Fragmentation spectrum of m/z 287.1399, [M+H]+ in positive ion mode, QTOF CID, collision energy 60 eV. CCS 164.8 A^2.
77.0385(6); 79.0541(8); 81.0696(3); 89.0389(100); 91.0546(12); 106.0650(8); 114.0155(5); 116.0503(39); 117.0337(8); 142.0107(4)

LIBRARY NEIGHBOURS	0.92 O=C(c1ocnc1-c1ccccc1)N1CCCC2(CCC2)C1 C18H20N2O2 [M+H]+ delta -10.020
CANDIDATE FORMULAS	C11H21F3N2OS (-0.2 ppm), C16H18N2O3 (+3.1 ppm), C10H19N6O2P (+6.7 ppm), C11H18F4N2O2 (+7.6 ppm), C16H21ClF2 (+9.2 ppm); 30 CHNOPSFCl formulas within 10 ppm
FORMULA	C16H18N2O3
GROUPS	amide; alcohol; benzene ring
SMILES	CC(CO)(NC(=O)c1ocnc1-c1ccccc1)C1CC1
